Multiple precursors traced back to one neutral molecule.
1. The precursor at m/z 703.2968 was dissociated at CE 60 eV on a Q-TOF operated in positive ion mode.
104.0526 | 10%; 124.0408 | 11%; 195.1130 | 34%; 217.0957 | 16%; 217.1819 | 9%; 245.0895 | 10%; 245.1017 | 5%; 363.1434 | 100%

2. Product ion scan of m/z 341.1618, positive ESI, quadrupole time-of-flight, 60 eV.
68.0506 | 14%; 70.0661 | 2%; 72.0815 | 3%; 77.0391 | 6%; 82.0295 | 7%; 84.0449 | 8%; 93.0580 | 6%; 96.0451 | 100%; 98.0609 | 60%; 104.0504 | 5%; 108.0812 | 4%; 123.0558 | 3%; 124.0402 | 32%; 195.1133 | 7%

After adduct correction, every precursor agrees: 340.1538 from 703.2968 as [2M+Na]+, 340.1545 from 341.1618 as [M+H]+.
Question: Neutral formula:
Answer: C18H20N4O3
Question: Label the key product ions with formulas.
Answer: from the [M+H]+ precursor, 124.0402 C6H6NO2+; 98.0609 C5H8NO+; 96.0451 C5H6NO+; 84.0449 C4H6NO+; 68.0506 C4H6N+
Question: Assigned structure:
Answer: C(NC(=O)c1oc(C)nc1C)(c1nc(-c2ccccc2)no1)C(C)C
